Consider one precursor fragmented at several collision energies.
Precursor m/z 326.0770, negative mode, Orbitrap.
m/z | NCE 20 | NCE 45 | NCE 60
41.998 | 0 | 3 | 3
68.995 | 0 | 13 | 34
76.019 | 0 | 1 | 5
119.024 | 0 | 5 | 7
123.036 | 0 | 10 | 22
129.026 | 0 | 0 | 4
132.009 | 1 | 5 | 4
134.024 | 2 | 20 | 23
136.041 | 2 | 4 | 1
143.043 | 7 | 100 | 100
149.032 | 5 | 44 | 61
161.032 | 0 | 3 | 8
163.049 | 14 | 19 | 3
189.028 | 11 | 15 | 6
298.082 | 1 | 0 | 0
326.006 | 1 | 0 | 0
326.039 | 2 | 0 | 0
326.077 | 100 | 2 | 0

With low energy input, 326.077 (C14H11F3N3O3-) is the prominent product ion; with high energy input, 143.043 (C6H5F2N2-) is.
Q: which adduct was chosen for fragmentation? [M-H]-
MS2 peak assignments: 189.028 C7H4F3N2O-, 163.049 C6H6F3N2-, 149.032 C5H4F3N2-, 143.043 C6H5F2N2-, 134.024 C7H4NO2-, 123.036 C6H4FN2-, 68.995 CF3-
Formula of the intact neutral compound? C14H12F3N3O3
What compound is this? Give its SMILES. Cc1cc(C(F)(F)F)nn1CC(=O)Nc1ccc2c(c1)OCO2
